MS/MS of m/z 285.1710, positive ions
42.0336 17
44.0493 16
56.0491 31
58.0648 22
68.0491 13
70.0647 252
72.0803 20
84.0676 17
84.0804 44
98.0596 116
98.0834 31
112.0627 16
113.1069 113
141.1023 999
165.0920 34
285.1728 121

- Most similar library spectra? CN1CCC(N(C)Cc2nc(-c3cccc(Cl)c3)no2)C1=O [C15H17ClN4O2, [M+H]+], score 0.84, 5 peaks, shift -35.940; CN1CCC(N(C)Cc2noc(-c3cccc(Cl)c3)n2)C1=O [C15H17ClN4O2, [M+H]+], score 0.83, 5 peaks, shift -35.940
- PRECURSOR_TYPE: [M+H-H2O]+
- What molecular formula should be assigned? C16H22N4O2
- What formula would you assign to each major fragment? 84.0804 C5H10N+, 70.0647 C4H8N+, 56.0491 C3H6N+
- Diagnostic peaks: 84.0804 = tetrahydropyridinium (piperidine type)
- Which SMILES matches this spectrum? Cc1cccc(OCC2CCCN(Cc3noc(C)n3)C2)n1
- MS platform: Orbitrap ID-X
- Energy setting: NCE 20/30/60 merged
